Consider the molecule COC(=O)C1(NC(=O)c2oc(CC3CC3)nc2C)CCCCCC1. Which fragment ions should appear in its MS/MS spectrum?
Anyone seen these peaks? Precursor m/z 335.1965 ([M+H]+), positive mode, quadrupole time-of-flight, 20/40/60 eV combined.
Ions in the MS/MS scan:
m/z	Relative intensity
335.197	1.00
275.176	0.33
164.071	0.16
112.112	0.10
181.098	0.09
138.092	0.09
136.076	0.09
95.086	0.08
